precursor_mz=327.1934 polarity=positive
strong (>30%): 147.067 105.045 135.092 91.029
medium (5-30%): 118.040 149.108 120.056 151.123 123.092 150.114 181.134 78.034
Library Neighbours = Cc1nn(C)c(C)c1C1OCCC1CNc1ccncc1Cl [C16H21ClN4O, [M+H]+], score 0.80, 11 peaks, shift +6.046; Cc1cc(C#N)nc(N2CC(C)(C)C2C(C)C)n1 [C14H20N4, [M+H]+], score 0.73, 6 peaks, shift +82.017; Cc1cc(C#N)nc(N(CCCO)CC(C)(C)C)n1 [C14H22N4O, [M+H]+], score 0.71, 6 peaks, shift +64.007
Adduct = [M+H]+
Formula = C17H22N6O
Fragments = 147.067 C7H7N4+, 135.092 C8H11N2+, 118.040 C6H4N3+, 105.045 C6H5N2+, 91.029 C5H3N2+
Rdbe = 10
Smiles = Cc1cc(C#N)nc(NCC2CCOC2c2c(C)nn(C)c2C)n1
Instrument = Bruker timsTOF Pro 2
Collision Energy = 60 eV
Ccs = 173.7
